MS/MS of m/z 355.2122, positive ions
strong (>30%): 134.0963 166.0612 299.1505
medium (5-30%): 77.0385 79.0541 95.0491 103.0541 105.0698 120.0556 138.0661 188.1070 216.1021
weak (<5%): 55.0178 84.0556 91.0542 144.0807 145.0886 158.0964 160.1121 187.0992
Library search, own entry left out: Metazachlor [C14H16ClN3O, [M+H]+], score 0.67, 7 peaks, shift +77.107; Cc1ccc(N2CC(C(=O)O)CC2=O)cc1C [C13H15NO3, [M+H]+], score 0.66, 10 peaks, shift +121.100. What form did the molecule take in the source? [M+H]+. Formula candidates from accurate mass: C17H30ClF3N2 (-0.1 ppm), C10H24F2N10O2 (-0.7 ppm), C20H26N4O2 (-1.8 ppm), C12H28ClFN8O (-2.7 ppm), C14H31ClN4O4 (+4.3 ppm); 20 CHNOPSFCl formulas within 5 ppm. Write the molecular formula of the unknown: C20H26N4O2. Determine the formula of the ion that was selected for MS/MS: C20H27N4O2+. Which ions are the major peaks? 299.1505 C16H19N4O2+, 216.1021 C13H14NO2+, 166.0612 C7H8N3O2+, 138.0661 C6H8N3O+, 134.0963 C9H12N+, 120.0556 C6H6N3+, 105.0698 C8H9+, 77.0385 C6H5+. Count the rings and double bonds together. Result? 10. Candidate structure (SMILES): Cc1cccc(N2CC(C(=O)Nc3ccnn3C(C)(C)C)CC2=O)c1C. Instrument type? Orbitrap ID-X, MSn scans merged into one pseudo-MS2. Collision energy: NCE 15/20/40/60 merged.
